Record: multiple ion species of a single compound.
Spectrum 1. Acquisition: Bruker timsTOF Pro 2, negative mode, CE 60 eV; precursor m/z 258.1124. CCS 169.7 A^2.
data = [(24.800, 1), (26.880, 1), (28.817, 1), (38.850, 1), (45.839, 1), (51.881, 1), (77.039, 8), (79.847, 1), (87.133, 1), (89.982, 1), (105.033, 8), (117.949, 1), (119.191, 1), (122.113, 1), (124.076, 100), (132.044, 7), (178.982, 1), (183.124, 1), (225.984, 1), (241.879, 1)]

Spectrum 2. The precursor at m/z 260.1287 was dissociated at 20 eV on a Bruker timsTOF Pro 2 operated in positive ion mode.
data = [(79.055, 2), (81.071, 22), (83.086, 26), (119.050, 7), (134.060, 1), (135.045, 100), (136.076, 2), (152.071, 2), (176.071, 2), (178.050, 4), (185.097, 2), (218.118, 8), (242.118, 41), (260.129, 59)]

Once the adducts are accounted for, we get 259.1197 from 258.1124 as [M-H]-, 259.1214 from 260.1287 as [M+H]+.
formula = C15H17NO3
fragments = from the [M-H]- precursor, 132.044 C8H6NO-; 124.076 C7H10NO-; 105.033 C7H5O-; 77.039 C6H5-
smiles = O=C(CC1C=CCC1)NCc1cccc(C(=O)O)c1
